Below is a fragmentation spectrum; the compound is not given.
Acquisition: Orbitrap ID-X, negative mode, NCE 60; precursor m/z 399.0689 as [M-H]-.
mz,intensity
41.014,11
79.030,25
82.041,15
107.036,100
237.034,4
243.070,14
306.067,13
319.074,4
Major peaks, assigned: 243.070 C12H11N4S-, 82.041 C3H4N3-, 79.030 C4H3N2-
Formula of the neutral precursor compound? C19H17ClN4O2S
Unsaturation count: 13
Top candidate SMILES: c12sc(C)c(C)c1C(c1ccc(Cl)cc1)=NC(CC(=O)O)c1nnc(C)n1-2
